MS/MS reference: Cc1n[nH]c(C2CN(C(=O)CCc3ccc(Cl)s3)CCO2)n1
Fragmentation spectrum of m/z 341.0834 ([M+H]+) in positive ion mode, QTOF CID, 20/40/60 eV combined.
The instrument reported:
**strong (30-100%)** 98.0720 [C4H8N3+], 126.0671 [C5H8N3O+], 130.9726 [C5H4ClS+], 169.1093 [C7H13N4O+], 341.0839 [C14H18ClN4O2S+]
**medium (5-30%)** 72.0447 [C3H6NO+], 86.0603 [C4H8NO+], 137.0062 [C7H5OS+], 216.0250 [C9H11ClNOS+], 258.0350 [C11H13ClNO2S+], 305.1065 [C14H17N4O2S+]
Ion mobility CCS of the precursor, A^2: 165.9
